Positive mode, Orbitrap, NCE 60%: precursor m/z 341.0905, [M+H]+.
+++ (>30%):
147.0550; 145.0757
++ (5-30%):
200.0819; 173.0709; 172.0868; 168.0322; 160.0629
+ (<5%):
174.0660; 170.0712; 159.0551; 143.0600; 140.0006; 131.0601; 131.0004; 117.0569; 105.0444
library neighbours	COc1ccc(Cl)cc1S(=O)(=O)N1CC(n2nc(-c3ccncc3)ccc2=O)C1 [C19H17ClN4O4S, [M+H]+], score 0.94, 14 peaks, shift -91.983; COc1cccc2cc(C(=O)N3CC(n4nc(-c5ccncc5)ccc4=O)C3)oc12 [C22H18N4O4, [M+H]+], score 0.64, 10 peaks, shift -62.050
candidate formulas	C15H13N6O2P (-1.6 ppm), C16H13ClN6O (-2.1 ppm), C13H22ClFN2OS2 (-4.1 ppm); 54 CHNOPSFCl formulas within 5 ppm
formula	C16H13ClN6O
fragments	200.0819 C11H10N3O+, 172.0868 C10H10N3+, 168.0322 C7H7ClN3+
smiles	O=c1ccc(-c2ccncc2)nn1C1CN(c2ncc(Cl)cn2)C1
